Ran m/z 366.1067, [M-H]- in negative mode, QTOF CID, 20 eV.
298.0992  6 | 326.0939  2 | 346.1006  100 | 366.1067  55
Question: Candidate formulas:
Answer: C17H16F3N3O3 (-1.1 ppm), C18H20F2NO3P (-2.5 ppm), C12H17N9O3S (-9.6 ppm); 109 CHNOPSFCl formulas within 10 ppm
Question: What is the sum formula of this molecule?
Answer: C17H16F3N3O3
Question: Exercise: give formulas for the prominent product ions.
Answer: 346.1006 C17H14F2N3O3-; 298.0992 C16H13FN3O2-
Question: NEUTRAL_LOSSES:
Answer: FH (hydrogen fluoride) to 346.1006
Question: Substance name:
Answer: N-ethyl-N-[(furan-3-yl)methyl]-2-oxo-3-(2,2,2-trifluoroethyl)-2,3-dihydro-1H-1,3-benzodiazole-5-carboxamide
Question: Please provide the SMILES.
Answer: FC(F)(F)Cn1c(=O)[nH]c2ccc(C(=O)N(CC)Cc3ccoc3)cc21
